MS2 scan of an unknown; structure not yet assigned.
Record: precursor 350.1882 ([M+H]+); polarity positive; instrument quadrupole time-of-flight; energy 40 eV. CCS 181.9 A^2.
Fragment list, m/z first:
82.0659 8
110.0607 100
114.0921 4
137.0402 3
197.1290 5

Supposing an [M+H]+ ion, M works out to 350.1882 - 1.0073 = 349.1809 Da.
Mass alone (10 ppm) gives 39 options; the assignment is C18H24FN3O3, error +2.2 ppm, RDBE 8.
Proposed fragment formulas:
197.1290 C10H17N2O2+, loss of C8H8FNO
114.0921 C6H12NO+, loss of C12H13FN2O2
82.0659 C5H8N+, loss of C13H17FN2O3
Fragment-to-structure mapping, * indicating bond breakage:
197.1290 *C1CC(=O)N(CCN2CCOCC2)C1
114.0921 *CCN1CCOCC1
Verdict: c1cc(C(=O)NC2CC(=O)N(CCN3CCOCC3)C2)cc(C)c1F (formula C18H24FN3O3).
